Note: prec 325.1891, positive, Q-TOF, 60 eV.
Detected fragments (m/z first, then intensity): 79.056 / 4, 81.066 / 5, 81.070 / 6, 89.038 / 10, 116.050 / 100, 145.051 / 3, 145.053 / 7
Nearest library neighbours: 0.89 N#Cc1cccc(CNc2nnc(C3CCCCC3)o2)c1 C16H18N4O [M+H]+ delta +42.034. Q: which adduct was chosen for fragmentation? [M+Na]+. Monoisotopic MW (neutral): 302.1994. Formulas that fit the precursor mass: C11H26N8S (-0.8 ppm), C18H26N2O2 (+1.5 ppm), C8H24F2N8O2 (+2.8 ppm), C16H31O3P (-4.0 ppm), C17H31ClO2 (-4.6 ppm); 11 CHNOPSFCl formulas within 10 ppm. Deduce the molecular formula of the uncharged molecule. C18H26N2O2. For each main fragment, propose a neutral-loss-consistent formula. 145.053 C9H7NO+; 116.050 C8H6N+; 89.038 C7H5+; 81.070 C6H9+; 79.056 C6H7+. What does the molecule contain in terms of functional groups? alcohol, urea, benzene ring, pyrrolidine. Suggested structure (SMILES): CC(O)C1CCN(C(=O)NC2CCCCc3ccccc32)C1.
